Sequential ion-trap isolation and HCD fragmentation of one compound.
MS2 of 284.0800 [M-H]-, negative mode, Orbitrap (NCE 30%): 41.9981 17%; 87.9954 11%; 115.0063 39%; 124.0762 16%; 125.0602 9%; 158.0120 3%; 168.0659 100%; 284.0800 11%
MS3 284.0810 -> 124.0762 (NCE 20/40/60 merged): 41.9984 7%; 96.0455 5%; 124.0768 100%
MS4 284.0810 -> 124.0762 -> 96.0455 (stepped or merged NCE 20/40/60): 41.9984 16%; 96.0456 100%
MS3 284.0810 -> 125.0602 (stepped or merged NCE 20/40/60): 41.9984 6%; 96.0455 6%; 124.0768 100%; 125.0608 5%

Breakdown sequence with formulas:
C12H15ClN3O3- -(C5H5ClN2O2)-> C7H10NO- -(C2H4)-> C5H6NO-
C12H15ClN3O3- -(C5H6ClN3O)-> C7H9O2-
{"formula": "C12H16ClN3O3", "smiles": "Cn1ncc(Cl)c1C(=O)NC1CCC(C(=O)O)CC1"}
